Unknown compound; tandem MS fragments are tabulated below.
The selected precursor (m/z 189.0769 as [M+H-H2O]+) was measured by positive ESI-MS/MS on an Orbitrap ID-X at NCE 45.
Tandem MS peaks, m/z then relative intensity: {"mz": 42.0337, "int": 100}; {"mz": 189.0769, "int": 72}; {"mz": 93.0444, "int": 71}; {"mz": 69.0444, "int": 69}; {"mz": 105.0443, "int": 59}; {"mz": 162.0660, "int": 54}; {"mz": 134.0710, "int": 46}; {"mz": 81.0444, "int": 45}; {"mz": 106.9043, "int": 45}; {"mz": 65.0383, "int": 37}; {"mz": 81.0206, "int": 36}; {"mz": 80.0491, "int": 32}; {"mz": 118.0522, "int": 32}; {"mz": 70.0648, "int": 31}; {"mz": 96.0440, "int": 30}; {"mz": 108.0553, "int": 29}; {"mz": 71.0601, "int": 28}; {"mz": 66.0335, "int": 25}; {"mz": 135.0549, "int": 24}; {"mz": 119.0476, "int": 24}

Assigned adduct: [M+H-H2O]+. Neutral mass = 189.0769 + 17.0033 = 206.0802 Da.
A 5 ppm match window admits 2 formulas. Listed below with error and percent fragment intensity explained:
C9H10N4O2 -0.9 ppm, 95%
C9H18OS2 +1.4 ppm, 5%
For C9H10N4O2, m/z 93.0444 corresponds to C5H5N2+; C9H18OS2 offers no such fragment.
best_formula=C9H10N4O2 ppm_error=-0.9 rdbe=7
Given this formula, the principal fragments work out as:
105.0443 C6H5N2+, loss of C3H4N2O
93.0444 C5H5N2+, loss of C4H4N2O
81.0444 C4H5N2+, loss of C5H4N2O
80.0491 C5H6N+, loss of C4H3N3O
69.0444 C3H5N2+, loss of C6H4N2O
Annotation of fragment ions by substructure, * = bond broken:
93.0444 *c1c(C)nn(C)c1*
69.0444 *n1cccn1
It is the C9H10N4O2 compound drawn as Cc1nn(C)c(-n2cccn2)c1C(=O)O.
